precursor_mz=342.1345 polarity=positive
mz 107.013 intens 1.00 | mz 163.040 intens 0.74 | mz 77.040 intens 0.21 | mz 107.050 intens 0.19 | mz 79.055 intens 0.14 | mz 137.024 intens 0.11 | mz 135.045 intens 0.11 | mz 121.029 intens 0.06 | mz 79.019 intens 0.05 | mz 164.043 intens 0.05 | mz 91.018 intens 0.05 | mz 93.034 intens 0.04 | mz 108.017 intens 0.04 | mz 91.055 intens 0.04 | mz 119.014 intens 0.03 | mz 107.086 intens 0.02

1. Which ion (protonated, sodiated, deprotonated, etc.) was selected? [M+H]+
2. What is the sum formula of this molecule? C19H19NO5
3. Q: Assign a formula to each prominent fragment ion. 163.040 C9H7O3+, 137.024 C7H5O3+, 135.045 C8H7O2+, 121.029 C7H5O2+, 107.050 C7H7O+, 107.013 C6H3O2+, 79.055 C6H7+, 77.040 C6H5+
4. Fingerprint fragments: 91.055 = benzyl/tropylium; 77.040 = phenyl
5. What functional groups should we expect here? carboxylic acid, amide, benzene ring
6. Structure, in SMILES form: Cc1cc(C)cc(C(NC(=O)c2cccc3c2OCCO3)C(=O)O)c1
7. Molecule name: 2-[(2,3-dihydro-1,4-benzodioxin-5-yl)formamido]-2-(3,5-dimethylphenyl)acetic acid
8. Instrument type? Bruker timsTOF Pro 2
9. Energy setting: 60 eV
10. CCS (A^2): 261.2
